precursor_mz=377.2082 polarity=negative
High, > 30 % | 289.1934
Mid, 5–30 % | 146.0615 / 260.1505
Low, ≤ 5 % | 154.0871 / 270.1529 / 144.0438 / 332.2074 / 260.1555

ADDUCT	[M+HCOO]-
FORMULA	C19H28N2O3
FRAGMENTS	289.1934 C17H25N2O2-; 154.0871 C8H12NO2-; 146.0615 C9H8NO-
NAME	(2S)-2-acetamido-N-[(1R,2S)-2-(4-ethoxyphenyl)cyclopropyl]-3,3-dimethylbutanamide
SMILES	c1cc(C2CC2NC(=O)C(NC(C)=O)C(C)(C)C)ccc1OCC
INSTRUMENT	Bruker timsTOF Pro 2
COLLISION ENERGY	40 eV
CCS	202.0
